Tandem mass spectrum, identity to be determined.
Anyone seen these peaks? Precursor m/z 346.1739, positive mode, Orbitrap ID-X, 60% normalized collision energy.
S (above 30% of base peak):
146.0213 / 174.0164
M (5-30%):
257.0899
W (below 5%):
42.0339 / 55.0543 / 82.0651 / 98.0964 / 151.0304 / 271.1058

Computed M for [M+H]+: 346.1739 - 1.0073 = 345.1666
The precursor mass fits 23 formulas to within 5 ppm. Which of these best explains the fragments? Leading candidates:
C11H28N3O7P +0.4 ppm, 98%
C16H22F3N3O2 +0.6 ppm, 100%
C14H19N9O2 +1.3 ppm, 99%
C14H27N5OS2 +2.7 ppm, 99%
Spectrum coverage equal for C16H22F3N3O2 and C14H19N9O2. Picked C16H22F3N3O2, +0.6 ppm, RDBE 6.
My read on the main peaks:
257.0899 C12H12F3N2O+, loss of C4H11NO
174.0164 C7H3F3NO+, loss of C9H20N2O
146.0213 C6H3F3N+, loss of C10H20N2O2
55.0543 C4H7+, loss of C12H16F3N3O2
Likely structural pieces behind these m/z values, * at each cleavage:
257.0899 *CCN(CC(*)C)C(=O)c1ccncc1C(F)(F)F
174.0164 *C(=O)c1ccncc1C(F)(F)F
146.0213 *c1ccncc1C(F)(F)F
55.0543 *CC(*)(C)C
Annotation: CC1CN(C(=O)c2ccncc2C(F)(F)F)CCN1CC(C)(C)O, C16H22F3N3O2
